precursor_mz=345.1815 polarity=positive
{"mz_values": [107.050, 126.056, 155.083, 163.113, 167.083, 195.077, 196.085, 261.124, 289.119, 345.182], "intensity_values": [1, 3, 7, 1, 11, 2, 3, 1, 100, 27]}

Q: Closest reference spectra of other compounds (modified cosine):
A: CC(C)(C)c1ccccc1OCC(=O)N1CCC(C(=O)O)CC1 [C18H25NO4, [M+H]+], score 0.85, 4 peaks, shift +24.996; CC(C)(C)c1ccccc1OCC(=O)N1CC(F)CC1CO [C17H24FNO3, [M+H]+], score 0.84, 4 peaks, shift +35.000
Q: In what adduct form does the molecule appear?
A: [M+H]+
Q: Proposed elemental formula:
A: C19H24N2O4
Q: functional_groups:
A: amide; alcohol; benzene ring
Q: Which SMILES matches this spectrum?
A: CCC(C)c1ccccc1OCC(=O)N1CC(c2cc(CO)on2)C1
Q: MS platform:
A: Bruker timsTOF Pro 2
Q: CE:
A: 20 eV
Q: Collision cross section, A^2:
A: 191.9
